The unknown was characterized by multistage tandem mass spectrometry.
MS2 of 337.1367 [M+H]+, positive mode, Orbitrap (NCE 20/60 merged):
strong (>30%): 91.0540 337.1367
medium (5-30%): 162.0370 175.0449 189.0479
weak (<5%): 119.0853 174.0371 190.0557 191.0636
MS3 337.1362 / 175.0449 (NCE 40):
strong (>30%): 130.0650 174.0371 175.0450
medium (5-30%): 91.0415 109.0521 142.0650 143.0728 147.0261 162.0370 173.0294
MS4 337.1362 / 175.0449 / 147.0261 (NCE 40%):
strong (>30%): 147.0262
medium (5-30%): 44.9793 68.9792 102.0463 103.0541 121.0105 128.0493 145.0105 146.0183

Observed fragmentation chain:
C20H21N2OS+, minus C10H12NO gives C10H9NS+, minus CH2N gives C9H7S+
formula	C20H20N2OS
smiles	N(Cc1ccnc(-c2cccs2)c1)C(=O)C(CC)c1ccccc1
